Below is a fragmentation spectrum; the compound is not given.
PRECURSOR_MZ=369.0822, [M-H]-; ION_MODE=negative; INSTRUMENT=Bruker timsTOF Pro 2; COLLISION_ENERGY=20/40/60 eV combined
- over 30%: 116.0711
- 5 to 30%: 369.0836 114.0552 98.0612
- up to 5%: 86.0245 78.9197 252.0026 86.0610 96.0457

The [M-H]- assignment implies a neutral mass of 369.0822 + 1.0073 = 370.0895 Da.
Elemental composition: C16H23BrN2O3, +0.7 ppm, RDBE 6.
MS2 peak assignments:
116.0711 C5H10NO2-, loss of C11H12BrNO
114.0552 C5H8NO2-, loss of C11H14BrNO
98.0612 C5H8NO-, loss of C11H14BrNO2
86.0245 C3H4NO2-, loss of C13H18BrNO
Fragment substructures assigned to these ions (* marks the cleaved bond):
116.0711 *N1CC(O)CC1CO
114.0552 *N1CC(O)CC1CO
Annotation: CC(CCc1ccc(Br)cc1)NC(=O)N1CC(O)CC1CO, C16H23BrN2O3
